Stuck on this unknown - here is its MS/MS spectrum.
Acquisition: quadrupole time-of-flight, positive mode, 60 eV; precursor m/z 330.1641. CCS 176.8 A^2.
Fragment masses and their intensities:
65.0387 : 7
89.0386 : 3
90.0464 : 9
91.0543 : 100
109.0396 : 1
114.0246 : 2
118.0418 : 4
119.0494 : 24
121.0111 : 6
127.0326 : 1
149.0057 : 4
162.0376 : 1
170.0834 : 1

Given [M+H]+, one obtains M = 330.1641 - 1.0073 = 329.1568 Da.
Accurate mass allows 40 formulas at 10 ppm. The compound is C18H23N3OS (+1.9 ppm, 9 rings plus double bonds).
My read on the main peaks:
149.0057 C8H5OS+, loss of C10H19N3
121.0111 C7H5S+, loss of C11H19N3O
119.0494 C8H7O+, loss of C10H17N3S
91.0543 C7H7+, loss of C11H17N3OS; benzyl/tropylium
90.0464 C7H6+, loss of C11H18N3OS
65.0387 C5H5+, loss of C13H19N3OS
Fragment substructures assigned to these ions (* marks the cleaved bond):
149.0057 *SCc1cccc(C(*)=O)c1
121.0111 *SCc1cccc(*)c1
119.0494 *Cc1cccc(C(*)=O)c1
91.0543 *Cc1cccc(*)c1
Formula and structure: C18H23N3OS; C(=O)(c1cccc(CSc2nccn2C)c1)N1CCC(C)CC1
